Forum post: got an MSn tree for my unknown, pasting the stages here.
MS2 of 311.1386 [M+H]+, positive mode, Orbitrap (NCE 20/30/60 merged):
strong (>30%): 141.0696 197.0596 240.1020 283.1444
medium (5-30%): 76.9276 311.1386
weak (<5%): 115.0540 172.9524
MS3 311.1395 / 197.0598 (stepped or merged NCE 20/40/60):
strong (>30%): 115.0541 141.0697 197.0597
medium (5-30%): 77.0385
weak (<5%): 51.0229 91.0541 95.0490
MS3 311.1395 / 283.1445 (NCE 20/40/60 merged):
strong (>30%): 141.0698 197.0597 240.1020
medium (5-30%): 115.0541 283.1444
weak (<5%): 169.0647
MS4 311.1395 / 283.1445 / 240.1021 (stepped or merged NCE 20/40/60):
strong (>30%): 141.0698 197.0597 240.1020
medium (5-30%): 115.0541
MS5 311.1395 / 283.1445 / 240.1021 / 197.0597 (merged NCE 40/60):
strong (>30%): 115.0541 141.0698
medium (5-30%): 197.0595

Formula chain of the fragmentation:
C18H19N2O3+, minus C5H10N2O gives C13H9O2+
C18H19N2O3+, minus CO gives C17H19N2O2+, minus C2H5N gives C15H14NO2+, minus C2H5N gives C13H9O2+
Question: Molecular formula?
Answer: C18H18N2O3
Question: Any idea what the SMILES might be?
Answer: CC1C(=O)NCCN1C(=O)c1ccc(Oc2ccccc2)cc1
